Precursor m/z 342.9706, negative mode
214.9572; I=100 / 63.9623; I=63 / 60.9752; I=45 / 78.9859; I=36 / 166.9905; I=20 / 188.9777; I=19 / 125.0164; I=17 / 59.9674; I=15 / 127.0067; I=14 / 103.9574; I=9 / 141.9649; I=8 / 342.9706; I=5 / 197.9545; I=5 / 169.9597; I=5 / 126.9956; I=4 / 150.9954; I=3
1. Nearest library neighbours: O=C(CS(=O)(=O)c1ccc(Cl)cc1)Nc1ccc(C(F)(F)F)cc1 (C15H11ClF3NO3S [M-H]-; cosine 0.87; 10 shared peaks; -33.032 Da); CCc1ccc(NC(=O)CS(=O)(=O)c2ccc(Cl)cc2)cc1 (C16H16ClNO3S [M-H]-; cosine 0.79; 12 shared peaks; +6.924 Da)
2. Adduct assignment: [M-H]-
3. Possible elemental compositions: C17H6F2O2S2 (+0.4 ppm), C13H10Cl2N2O3S (-3.0 ppm), C10H5ClN4O8 (-5.0 ppm); 65 CHNOPSFCl formulas within 5 ppm
4. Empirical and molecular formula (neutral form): C13H10Cl2N2O3S
5. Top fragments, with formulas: 214.9572 C8H4ClO3S-; 188.9777 C7H6ClO2S-; 127.0067 C5H4ClN2-; 103.9574 C2O3S-; 78.9859 CH3O2S-; 63.9623 O2S-; 60.9752 CHOS-; 59.9674 COS-
6. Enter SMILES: O=C(CS(=O)(=O)c1ccc(Cl)cc1)Nc1ccc(Cl)cn1
7. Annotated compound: 2-[(4-chlorophenyl)sulfonyl]-N-(5-chloro-2-pyridinyl)acetamide
8. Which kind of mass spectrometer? Orbitrap ID-X, MSn scans merged into one pseudo-MS2
9. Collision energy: NCE 20/30/40/60 merged
